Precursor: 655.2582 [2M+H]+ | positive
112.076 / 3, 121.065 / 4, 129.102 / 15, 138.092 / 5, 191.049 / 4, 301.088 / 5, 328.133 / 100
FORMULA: C14H21N3O4S
FRAGMENTS: 138.092 C8H12NO+, 129.102 C6H13N2O+, 121.065 C8H9O+
SMILES: CN1CC(NS(=O)(=O)N2CCCC2c2ccco2)CCC1=O
INSTRUMENT: Bruker timsTOF Pro 2
COLLISION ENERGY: stepped 20/40/60 eV
CCS: 232.9
